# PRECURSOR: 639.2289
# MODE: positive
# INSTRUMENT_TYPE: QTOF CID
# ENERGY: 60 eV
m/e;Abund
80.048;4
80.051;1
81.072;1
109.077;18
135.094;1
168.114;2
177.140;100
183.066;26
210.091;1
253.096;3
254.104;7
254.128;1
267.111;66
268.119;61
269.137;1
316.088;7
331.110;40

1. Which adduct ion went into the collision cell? [2M+Na]+
2. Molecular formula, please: C15H20N2O3S
3. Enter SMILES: COc1ccc2[nH]cc(CC(=O)NC(C)CS(C)=O)c2c1
